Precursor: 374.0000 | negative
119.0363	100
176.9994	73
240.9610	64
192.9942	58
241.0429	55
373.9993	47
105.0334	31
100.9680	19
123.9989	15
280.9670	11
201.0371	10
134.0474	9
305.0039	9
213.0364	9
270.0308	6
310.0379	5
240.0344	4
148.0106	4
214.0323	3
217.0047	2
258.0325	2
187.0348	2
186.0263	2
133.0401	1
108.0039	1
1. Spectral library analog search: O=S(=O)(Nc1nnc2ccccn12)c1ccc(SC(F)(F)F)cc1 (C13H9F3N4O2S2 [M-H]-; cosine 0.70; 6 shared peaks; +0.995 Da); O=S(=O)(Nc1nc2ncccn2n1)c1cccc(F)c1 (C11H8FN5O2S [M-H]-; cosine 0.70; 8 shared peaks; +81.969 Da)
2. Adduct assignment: [M-H]-
3. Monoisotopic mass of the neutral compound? 375.0072
4. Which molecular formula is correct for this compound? C12H8F3N5O2S2
5. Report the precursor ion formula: C12H7F3N5O2S2-
6. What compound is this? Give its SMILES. O=S(=O)(Nc1nc2ncccn2n1)c1ccc(SC(F)(F)F)cc1
7. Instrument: Bruker timsTOF Pro 2
8. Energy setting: 40 eV
9. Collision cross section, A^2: 177.8
